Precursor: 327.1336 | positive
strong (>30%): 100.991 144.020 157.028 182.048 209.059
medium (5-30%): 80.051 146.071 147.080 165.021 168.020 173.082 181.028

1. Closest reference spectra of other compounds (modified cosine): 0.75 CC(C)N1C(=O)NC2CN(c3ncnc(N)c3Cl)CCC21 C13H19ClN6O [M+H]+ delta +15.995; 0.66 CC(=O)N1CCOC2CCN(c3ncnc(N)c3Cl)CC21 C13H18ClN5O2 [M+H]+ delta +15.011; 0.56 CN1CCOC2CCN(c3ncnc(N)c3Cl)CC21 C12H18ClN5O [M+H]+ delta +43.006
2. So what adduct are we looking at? [M+H]+
3. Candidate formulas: C13H19ClN6O2 (+1.6 ppm), C10H20ClFN6O3 (-1.9 ppm), C16H23FN2S2 (-7.2 ppm); 57 CHNOPSFCl formulas within 10 ppm
4. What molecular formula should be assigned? C13H19ClN6O2
5. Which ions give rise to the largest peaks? 209.059 C9H10ClN4+; 182.048 C8H9ClN3+; 181.028 C7H6ClN4+; 173.082 C9H9N4+; 146.071 C8H8N3+; 80.051 C5H6N+
6. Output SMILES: COCCN1C(=O)NC2CN(c3ncnc(N)c3Cl)CCC21
7. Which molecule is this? (3aR,7aS)-5-(6-amino-5-chloropyrimidin-4-yl)-1-(2-methoxyethyl)-octahydro-1H-imidazo[4,5-c]pyridin-2-one
8. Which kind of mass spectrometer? Bruker timsTOF Pro 2
9. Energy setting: 60 eV
10. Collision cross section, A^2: 164.9
